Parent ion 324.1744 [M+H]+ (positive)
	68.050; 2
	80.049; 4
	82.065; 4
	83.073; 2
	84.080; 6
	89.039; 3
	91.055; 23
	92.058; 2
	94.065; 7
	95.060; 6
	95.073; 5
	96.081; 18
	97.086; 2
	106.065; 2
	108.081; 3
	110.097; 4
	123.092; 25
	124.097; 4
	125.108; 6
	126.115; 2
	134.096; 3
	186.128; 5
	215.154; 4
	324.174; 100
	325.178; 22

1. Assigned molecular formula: C16H25N3O2S
2. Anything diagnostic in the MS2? 91.055 = benzyl/tropylium, 84.080 = tetrahydropyridinium (piperidine type)
3. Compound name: ({4-[(4aS,7aS)-octahydro-1H-pyrrolo[3,4-b]pyridine-1-sulfonyl]phenyl}methyl)dimethylamine
4. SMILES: CN(C)Cc1ccc(S(=O)(=O)N2CCCC3CNCC32)cc1
5. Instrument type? Bruker timsTOF Pro 2
6. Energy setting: 20/40/60 eV combined
7. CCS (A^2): 181.2
